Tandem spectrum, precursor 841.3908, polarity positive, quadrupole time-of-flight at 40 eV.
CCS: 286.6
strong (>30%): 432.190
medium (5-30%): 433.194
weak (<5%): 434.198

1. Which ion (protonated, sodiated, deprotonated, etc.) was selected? [2M+Na]+
2. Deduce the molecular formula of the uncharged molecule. C23H27N3O4
3. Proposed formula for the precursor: C46H54N6NaO8+
4. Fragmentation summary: 432.190 C23H27N3NaO4+
